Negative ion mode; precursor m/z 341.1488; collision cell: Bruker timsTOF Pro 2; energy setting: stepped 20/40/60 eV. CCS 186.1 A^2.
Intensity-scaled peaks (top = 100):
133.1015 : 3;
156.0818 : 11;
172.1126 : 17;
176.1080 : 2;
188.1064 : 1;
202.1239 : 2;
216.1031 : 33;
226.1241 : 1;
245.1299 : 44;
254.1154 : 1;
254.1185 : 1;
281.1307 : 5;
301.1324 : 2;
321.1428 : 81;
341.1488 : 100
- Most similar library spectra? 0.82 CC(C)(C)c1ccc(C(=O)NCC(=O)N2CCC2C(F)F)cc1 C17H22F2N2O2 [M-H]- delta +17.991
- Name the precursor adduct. [M-H]-
- Which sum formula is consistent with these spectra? C17H21F3N2O2
- Top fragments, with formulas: 321.1428 C17H19F2N2O2-, 245.1299 C14H17N2O2-, 216.1031 C13H14NO2-, 172.1126 C12H14N-, 156.0818 C11H10N-
- Functional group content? amide, benzene ring, trifluoromethyl
- Which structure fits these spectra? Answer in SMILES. CC(C)(C)c1ccc(C(=O)NCC(=O)N2CC(C(F)(F)F)C2)cc1
